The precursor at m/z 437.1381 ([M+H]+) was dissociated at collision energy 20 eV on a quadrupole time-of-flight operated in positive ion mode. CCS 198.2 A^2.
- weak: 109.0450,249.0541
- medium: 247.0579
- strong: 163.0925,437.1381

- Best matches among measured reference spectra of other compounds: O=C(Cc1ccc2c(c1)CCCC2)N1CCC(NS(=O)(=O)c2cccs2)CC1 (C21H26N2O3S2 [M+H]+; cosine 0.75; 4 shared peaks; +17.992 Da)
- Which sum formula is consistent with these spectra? C21H25FN2O3S2
- Are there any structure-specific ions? 109.0450 = fluorobenzyl
- Proposed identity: N-{1-[1-(2-fluorophenyl)cyclopentanecarbonyl]piperidin-4-yl}thiophene-2-sulfonamide
- Write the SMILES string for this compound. O=C(N1CCC(NS(=O)(=O)c2cccs2)CC1)C1(c2ccccc2F)CCCC1
